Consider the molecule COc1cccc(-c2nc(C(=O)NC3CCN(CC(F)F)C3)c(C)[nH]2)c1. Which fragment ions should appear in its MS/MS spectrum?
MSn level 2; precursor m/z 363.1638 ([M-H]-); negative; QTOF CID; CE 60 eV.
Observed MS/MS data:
118.0285 = 15
144.0692 = 100 (C9H8N2-)
172.0635 = 62 (C10H8N2O-)
186.0809 = 6
199.0521 = 4 (C11H7N2O2-)
200.0592 = 4 (C11H8N2O2-)
242.0916 = 2 (C13H12N3O2-)
